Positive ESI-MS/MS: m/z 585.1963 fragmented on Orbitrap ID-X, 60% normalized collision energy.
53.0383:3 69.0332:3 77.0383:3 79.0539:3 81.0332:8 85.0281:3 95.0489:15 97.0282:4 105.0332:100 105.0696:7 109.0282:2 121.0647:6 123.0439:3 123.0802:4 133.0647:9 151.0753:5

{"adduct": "[M+H]+", "candidate_formulas": "C30H32O12 (-0.6 ppm), C27H44Cl2FO2PS2 (+1.5 ppm), C31H33FO8S (+1.7 ppm), C21H30F5N8O2PS (+3.4 ppm); 371 CHNOPSFCl formulas within 5 ppm", "formula": "C30H32O12", "fragments": "151.0753 C9H11O2+; 133.0647 C9H9O+; 123.0802 C8H11O+; 121.0647 C8H9O+; 105.0696 C8H9+; 105.0332 C7H5O+; 95.0489 C6H7O+; 81.0332 C5H5O+", "diagnostic_ions": "105.0332 = benzoyl, 77.0383 = phenyl", "class": "Lipids and lipid-like molecules > Prenol lipids", "np_class": "Terpenoids; Monoterpenoids; Pinane monoterpenoids", "smiles": "CC12CC(O)C3CC1(OC1OC(COC(=O)c4ccccc4)C(O)C(O)C1O)C3(COC(=O)c1ccccc1)C(=O)O2", "name": "Benzoylalbiflorin", "reported_from": "Paeonia lactiflora, Paeonia veitchii, Paeonia delavayi"}
